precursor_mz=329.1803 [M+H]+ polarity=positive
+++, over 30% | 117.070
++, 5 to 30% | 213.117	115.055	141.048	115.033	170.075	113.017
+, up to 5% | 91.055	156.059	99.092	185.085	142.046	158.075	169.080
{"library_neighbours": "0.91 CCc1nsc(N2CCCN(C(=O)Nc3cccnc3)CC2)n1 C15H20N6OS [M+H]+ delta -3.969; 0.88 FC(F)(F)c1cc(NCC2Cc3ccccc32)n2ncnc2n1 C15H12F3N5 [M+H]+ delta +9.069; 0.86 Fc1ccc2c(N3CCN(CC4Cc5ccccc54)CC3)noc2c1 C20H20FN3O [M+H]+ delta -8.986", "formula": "C18H24N4S", "fragments": "213.117 C9H17N4S+, 170.075 C7H12N3S+, 141.048 C6H9N2S+, 117.070 C9H9+, 115.055 C9H7+, 115.033 C4H7N2S+, 113.017 C4H5N2S+, 91.055 C7H7+", "smiles": "CCc1nsc(N2CCCN(C3CCc4ccccc43)CC2)n1", "name": "1-(2,3-dihydro-1H-inden-1-yl)-4-(3-ethyl-1,2,4-thiadiazol-5-yl)-1,4-diazepane", "instrument": "Bruker timsTOF Pro 2", "collision_energy": "40 eV", "ccs": "175.1"}
